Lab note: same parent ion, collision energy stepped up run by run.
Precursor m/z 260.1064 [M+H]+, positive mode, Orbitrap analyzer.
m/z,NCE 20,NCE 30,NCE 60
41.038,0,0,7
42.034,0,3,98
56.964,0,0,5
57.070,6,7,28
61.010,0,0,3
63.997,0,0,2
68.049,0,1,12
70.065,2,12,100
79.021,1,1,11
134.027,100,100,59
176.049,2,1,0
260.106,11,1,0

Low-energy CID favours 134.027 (C4H8NO2S+), whereas high-energy CID favours 70.065 (C4H8N+).
Peak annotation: 134.027 C4H8NO2S+, 79.021 C2H7OS+, 70.065 C4H8N+, 68.049 C4H6N+, 57.070 C4H9+, 42.034 C2H4N+. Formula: C10H17N3O3S. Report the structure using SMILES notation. CC(C)(C)c1nc(CN2CCCS2(=O)=O)no1.
